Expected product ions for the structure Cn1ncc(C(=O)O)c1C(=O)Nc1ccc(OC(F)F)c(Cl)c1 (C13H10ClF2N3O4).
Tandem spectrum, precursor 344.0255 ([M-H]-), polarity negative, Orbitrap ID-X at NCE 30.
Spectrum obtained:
BIG PEAKS, over 30%: 167.9852 [C7H3ClNO2-], 300.0353 [C12H9ClF2N3O2-]. MID-SIZE PEAKS, 5 to 30%: 81.0453 [C4H5N2-], 217.9820, 249.0305. SMALL PEAKS, up to 5%: 54.0344, 197.9758 [C8H2ClFNO2-].
